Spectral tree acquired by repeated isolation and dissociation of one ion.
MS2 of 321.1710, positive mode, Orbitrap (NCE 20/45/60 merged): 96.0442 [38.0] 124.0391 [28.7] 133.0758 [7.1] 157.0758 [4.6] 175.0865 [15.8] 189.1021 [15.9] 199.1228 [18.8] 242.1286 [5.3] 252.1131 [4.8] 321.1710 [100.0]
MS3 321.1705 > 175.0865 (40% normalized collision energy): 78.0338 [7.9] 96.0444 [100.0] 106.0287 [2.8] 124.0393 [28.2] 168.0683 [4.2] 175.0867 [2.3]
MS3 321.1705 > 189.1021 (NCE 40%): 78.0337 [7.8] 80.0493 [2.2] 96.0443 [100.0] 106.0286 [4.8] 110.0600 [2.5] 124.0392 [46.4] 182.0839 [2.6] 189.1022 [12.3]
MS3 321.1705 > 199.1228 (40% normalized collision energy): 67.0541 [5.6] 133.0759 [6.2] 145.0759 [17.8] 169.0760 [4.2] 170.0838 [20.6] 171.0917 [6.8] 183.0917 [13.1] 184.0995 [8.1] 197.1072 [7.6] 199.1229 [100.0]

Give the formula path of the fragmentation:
C19H21N4O+ -(C9H10N2)-> C10H11N2O+
C19H21N4O+ -(C8H8N2)-> C11H13N2O+
C19H21N4O+ -(C6H6N2O)-> C13H15N2+
ADDUCT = [M+H]+
FORMULA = C19H20N4O
SMILES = Cn1c(C2CCCCN2C(=O)c2ccccn2)nc2ccccc21
